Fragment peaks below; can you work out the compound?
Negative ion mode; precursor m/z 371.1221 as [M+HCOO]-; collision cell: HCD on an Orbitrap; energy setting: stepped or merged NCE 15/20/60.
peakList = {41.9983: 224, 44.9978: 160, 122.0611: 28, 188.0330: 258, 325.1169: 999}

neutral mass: 326.1242
precursor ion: C17H18F3N2O4-
fragments: 325.1169 C16H16F3N2O2-, 188.0330 C8H5F3NO-, 41.9983 CNO-
formula: C16H17F3N2O2
rdbe: 8
groups: amide, alcohol, benzene ring, trifluoromethyl
smiles: Cn1cccc1C(O)CCNC(=O)c1cccc(C(F)(F)F)c1
